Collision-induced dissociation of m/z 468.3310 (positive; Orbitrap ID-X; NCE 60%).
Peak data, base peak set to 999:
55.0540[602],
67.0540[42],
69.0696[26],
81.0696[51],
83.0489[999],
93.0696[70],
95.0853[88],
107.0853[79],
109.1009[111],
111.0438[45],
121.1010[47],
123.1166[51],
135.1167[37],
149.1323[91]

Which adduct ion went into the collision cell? [M+NH4]+
What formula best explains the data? C26H42O6
Annotated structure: C=C1CCCC2(C)CCC(C(C)(C)OC3OC(C)C(O)C(O)C3OC(=O)C(C)=CC)CC12
